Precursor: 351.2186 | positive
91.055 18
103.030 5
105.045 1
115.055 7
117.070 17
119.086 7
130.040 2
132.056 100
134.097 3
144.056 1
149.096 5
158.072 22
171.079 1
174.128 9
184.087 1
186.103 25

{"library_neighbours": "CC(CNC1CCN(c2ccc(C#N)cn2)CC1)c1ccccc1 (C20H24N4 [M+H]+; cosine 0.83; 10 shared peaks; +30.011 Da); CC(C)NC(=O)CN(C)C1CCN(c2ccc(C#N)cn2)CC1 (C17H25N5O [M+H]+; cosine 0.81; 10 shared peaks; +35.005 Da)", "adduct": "[M+H]+", "formula": "C21H26N4O", "name": "6-{4-[(1-methoxy-1-phenylpropan-2-yl)amino]piperidin-1-yl}pyridine-3-carbonitrile", "smiles": "c1nc(N2CCC(NC(C)C(OC)c3ccccc3)CC2)ccc1C#N", "instrument": "Bruker timsTOF Pro 2", "collision_energy": "40 eV", "ccs": "188.6"}
